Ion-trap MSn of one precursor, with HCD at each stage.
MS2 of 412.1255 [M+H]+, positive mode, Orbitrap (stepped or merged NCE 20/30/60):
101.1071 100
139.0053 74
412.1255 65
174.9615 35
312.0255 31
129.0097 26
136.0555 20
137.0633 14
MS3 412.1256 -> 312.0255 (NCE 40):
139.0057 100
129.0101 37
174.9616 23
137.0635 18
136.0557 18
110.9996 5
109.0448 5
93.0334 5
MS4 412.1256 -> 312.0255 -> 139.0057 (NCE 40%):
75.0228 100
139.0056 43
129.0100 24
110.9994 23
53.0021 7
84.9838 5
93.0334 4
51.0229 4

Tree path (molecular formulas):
C19H24ClFN3O2S+ -(C5H12N2)-> C14H12ClFNO2S+
Formula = C19H23ClFN3O2S
Smiles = c1cc(Cl)ccc1S(=O)(=O)NCC(c1ccc(F)cc1)N1CCN(C)CC1
